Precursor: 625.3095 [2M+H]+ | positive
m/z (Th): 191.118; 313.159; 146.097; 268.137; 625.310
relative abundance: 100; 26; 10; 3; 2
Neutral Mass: 312.1508
Formula: C15H24N2O3S
Smiles: CCC(Nc1ccc(CS(=O)(=O)C(C)(C)C)cc1)C(N)=O
Instrument: Bruker timsTOF Pro 2
Collision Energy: stepped 20/40/60 eV
Ccs: 235.8
